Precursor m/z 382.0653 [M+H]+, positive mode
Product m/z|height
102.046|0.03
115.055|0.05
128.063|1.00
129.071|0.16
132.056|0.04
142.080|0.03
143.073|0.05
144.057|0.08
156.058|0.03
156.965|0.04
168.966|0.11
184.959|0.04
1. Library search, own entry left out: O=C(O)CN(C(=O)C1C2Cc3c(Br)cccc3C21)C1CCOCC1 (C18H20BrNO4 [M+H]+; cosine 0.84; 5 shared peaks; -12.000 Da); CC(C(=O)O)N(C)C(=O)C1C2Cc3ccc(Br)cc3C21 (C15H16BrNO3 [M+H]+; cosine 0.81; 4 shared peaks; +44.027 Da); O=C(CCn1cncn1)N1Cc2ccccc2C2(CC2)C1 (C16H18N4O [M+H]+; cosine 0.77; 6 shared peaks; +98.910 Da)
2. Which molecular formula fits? C17H20BrNO4
3. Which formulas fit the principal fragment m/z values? 168.966 C7H6Br+, 129.071 C10H9+, 128.063 C10H8+
4. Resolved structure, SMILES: COC(C(=O)N1CC(C(=O)O)C(c2ccc(Br)cc2)C1)C1CC1
5. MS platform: Bruker timsTOF Pro 2
6. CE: 60 eV
7. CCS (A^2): 181.6
